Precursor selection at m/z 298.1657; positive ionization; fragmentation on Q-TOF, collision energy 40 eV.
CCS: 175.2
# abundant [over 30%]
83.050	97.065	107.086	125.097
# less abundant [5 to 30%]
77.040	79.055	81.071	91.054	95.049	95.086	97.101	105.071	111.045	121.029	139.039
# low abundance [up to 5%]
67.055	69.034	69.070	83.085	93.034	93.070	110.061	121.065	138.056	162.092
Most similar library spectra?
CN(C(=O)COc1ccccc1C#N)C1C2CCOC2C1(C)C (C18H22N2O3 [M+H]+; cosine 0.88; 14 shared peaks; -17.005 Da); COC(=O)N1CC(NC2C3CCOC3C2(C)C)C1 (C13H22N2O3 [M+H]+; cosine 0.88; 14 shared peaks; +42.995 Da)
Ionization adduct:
[M+H]+
Molecular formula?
C15H23NO5
Which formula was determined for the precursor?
C15H24NO5+
Fragment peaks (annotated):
125.097 C8H13O+, 107.086 C8H11+, 97.065 C6H9O+, 91.054 C7H7+, 83.050 C5H7O+
functional_groups:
amide, alcohol
Candidate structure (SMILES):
CC1(C)C(NC(=O)C2=CC(O)C(O)C(O)C2)C2CCOC21
